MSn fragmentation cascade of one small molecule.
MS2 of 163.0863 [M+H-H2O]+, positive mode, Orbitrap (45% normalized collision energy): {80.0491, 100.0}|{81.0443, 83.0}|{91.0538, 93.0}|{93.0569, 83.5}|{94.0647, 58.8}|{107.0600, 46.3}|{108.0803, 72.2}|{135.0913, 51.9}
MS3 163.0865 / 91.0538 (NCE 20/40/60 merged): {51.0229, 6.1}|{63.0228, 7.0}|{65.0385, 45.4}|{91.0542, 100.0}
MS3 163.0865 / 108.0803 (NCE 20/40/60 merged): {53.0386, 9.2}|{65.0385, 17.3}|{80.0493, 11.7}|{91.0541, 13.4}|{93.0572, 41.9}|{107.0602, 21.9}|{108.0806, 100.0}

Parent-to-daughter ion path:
C9H11N2O+, minus C2HNO gives C7H10N+
Chemical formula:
C9H12N2O2
Canonical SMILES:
O=C(O)c1n[nH]c2c1CCCCC2
